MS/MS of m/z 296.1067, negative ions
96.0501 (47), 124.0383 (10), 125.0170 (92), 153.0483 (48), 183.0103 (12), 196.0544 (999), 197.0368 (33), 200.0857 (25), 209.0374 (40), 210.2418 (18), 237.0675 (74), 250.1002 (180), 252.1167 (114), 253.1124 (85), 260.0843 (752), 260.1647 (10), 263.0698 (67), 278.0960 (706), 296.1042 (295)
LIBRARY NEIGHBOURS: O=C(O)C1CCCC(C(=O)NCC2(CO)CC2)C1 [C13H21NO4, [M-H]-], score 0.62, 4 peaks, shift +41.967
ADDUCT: [M-H]-
NEUTRAL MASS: 297.1132
FORMULA: C15H20ClNO3
FRAGMENTS: 278.0960 C15H17ClNO2-; 260.0843 C15H15ClNO-; 196.0544 C10H11ClNO-
SMILES: CC(CCC(=O)O)NC(=O)c1ccc(C(C)C)c(Cl)c1
NAME: 4-{[3-chloro-4-(propan-2-yl)phenyl]formamido}pentanoic acid
INSTRUMENT: Bruker timsTOF Pro 2
COLLISION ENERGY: 40 eV
CCS: 177.9
